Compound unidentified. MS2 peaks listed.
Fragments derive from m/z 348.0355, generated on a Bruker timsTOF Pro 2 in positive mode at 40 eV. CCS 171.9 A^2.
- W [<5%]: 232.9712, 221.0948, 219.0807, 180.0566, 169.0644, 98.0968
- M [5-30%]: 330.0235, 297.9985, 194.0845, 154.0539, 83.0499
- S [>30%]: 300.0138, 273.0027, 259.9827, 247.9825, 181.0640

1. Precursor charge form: [M+H]+
2. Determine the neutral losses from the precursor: C4H8O2 (C4H8O2) to 259.9827
3. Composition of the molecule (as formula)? C15H14BrN3O2
4. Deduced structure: c1(Br)cccc2c(NCC3(O)CCOC3)c(C#N)cnc12
